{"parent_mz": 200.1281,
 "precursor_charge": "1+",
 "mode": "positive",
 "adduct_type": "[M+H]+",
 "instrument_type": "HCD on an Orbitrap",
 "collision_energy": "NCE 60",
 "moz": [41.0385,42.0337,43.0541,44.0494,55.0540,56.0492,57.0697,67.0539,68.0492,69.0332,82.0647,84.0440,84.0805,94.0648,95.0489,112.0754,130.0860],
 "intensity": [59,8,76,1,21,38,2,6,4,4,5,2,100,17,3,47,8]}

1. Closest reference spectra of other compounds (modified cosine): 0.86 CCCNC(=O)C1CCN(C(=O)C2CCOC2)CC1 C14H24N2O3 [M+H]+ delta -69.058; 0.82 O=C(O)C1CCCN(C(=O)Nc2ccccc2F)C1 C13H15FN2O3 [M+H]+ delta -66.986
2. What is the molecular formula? C10H17NO3
3. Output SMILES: CC(C)C(=O)N1CCC(C(=O)O)CC1
